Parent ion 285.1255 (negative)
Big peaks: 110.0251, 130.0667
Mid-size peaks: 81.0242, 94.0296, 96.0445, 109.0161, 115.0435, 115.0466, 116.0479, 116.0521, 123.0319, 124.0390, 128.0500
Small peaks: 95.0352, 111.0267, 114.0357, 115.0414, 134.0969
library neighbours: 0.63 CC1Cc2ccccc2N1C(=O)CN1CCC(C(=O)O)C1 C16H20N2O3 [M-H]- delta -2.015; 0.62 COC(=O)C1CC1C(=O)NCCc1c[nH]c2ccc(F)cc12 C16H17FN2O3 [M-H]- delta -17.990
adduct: [M-H]-
formula: C16H18N2O3
fragments: 130.0667 C9H8N-, 128.0500 C9H6N-, 124.0390 C6H6NO2-, 123.0319 C6H5NO2-, 116.0521 C8H6N-, 110.0251 C5H4NO2-, 109.0161 C5H3NO2-, 94.0296 C5H4NO-
name: 1-(1-methyl-1H-indole-2-carbonyl)piperidine-3-carboxylic acid
smiles: Cn1c(C(=O)N2CCCC(C(=O)O)C2)cc2ccccc21
instrument: Bruker timsTOF Pro 2
collision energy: 60 eV
ccs: 169.8
